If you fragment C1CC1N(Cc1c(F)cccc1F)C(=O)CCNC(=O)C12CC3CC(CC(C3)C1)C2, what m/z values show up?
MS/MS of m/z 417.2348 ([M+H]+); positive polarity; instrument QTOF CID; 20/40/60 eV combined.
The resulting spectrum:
Dominant (over 30%):
135.117 [C10H15+] / 234.150 [C14H20NO2+] / 417.235 [C24H31F2N2O2+]
Intermediate (5 to 30%):
184.094 [C10H12F2N+] / 127.036 [C7H5F2+]
Minor (up to 5%):
163.112 [C11H15O+] / 238.105 [C13H14F2NO+] / 93.070 [C7H9+]
